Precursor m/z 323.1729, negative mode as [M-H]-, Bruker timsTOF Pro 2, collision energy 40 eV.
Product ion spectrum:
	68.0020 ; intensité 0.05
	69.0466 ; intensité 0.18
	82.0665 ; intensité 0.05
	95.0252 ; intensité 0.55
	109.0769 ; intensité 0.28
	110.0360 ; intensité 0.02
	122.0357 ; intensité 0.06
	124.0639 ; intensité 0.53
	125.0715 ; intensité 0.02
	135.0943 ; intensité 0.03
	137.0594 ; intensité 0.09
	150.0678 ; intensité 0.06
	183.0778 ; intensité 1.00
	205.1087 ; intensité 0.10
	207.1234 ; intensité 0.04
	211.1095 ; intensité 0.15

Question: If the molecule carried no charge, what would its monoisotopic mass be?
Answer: 324.1798
Question: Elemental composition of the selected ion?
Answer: C15H23N4O4-
Question: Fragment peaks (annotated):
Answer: 211.1095 C10H15N2O3-; 205.1087 C10H13N4O-; 183.0778 C8H11N2O3-; 137.0594 C8H9O2-; 124.0639 C6H8N2O-; 109.0769 C6H9N2-; 95.0252 C4H3N2O-; 69.0466 C3H5N2-
Question: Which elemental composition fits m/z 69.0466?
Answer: C3H5N2-
Question: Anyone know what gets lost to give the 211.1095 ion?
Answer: C5H8N2O
Question: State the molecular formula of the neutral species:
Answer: C15H24N4O4
Question: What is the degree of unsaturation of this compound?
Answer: 6
Question: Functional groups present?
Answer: carboxylic acid, tertiary amine, piperazine
Question: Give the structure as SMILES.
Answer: CCCc1noc(CN2CCN(C3(C(=O)O)CCOC3)CC2)n1
